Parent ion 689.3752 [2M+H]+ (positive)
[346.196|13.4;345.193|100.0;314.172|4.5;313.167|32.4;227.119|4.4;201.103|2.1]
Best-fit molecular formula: C18H24N4O3. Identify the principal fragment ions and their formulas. 345.193 C18H25N4O3+; 313.167 C17H21N4O2+; 227.119 C14H15N2O+. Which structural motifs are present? methoxy; tertiary amine; nitrile; urea; benzene ring; piperidine. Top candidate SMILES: COCCN1C(=O)NC2CN(CCOc3ccccc3C#N)CCC21. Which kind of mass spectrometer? Bruker timsTOF Pro 2. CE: stepped 20/40/60 eV. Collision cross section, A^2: 254.8.
